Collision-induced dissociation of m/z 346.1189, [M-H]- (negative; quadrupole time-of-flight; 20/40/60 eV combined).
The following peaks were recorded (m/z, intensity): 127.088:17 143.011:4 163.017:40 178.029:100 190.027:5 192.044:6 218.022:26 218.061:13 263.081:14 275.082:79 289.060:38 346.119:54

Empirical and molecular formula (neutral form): C15H17F4N3O2
Anyone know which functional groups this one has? amide, aniline nitrogen, benzene ring, trifluoromethyl, aryl fluoride
Compound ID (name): N-[(cyclopropylcarbamoyl)methyl]-2-{[4-fluoro-3-(trifluoromethyl)phenyl]amino}-N-methylacetamide
SMILES: CN(CC(=O)NC1CC1)C(=O)CNc1ccc(F)c(C(F)(F)F)c1
